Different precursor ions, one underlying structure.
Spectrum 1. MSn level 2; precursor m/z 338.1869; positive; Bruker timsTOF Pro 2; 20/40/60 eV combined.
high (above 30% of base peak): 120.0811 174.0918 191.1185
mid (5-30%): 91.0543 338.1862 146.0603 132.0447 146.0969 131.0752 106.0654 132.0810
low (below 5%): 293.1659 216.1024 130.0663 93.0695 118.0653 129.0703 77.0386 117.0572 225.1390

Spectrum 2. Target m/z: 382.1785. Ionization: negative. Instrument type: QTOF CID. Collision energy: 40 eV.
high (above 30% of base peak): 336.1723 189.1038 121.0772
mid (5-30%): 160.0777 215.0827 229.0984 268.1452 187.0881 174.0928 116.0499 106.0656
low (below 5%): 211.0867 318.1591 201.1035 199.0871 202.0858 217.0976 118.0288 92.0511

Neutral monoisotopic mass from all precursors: 337.1796 from 338.1869 as [M+H]+; 337.1803 from 382.1785 as [M+HCOO]-.
{"formula": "C20H23N3O2", "fragments": "from the [M+H]+ precursor, 191.1185 C11H15N2O+; 174.0918 C11H12NO+; 146.0603 C9H8NO+; 120.0811 C8H10N+; 91.0543 C7H7+", "smiles": "Cc1ccccc1NCC(=O)NCc1cccc(NC(=O)C2CC2)c1"}
